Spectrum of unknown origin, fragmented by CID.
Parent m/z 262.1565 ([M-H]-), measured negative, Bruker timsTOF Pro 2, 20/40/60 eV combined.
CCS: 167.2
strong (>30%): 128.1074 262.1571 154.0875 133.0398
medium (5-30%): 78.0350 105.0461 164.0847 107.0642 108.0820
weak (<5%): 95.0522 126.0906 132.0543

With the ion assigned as [M-H]-, the free molecule has mass 262.1565 + 1.0073 = 263.1638.
Filtering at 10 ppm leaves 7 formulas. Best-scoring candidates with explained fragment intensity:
C7H21N9S -1.1 ppm, 76%
C14H21N3O2 +1.5 ppm, 94%
C9H22ClN7 +4.8 ppm, 70%
C7H18FN9O +7.4 ppm, 91%
Tie-break: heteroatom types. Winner C14H21N3O2 (+1.5 ppm, RDBE 6); runner-up C7H18FN9O needs more element kinds.
Interpretation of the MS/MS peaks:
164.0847 C8H10N3O-, loss of C6H10O
154.0875 C8H12NO2-, loss of C6H8N2
133.0398 C7H5N2O-, loss of C7H15NO
128.1074 C7H14NO-, loss of C7H6N2O
108.0820 C7H10N-, loss of C7H10N2O2
105.0461 C6H5N2-, loss of C8H15NO2
78.0350 C5H4N-, loss of C9H16N2O2
Each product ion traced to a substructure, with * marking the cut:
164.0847 *CNC(=O)NCc1ccncc1
154.0875 *C(=O)NCC1(O)CCCCC1
133.0398 *C(=O)NCc1ccncc1
128.1074 *NCC1(O)CCCCC1
Matched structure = 3-[(1-hydroxycyclohexyl)methyl]-1-[(pyridin-4-yl)methyl]urea, C14H21N3O2, O=C(NCc1ccncc1)NCC1(O)CCCCC1
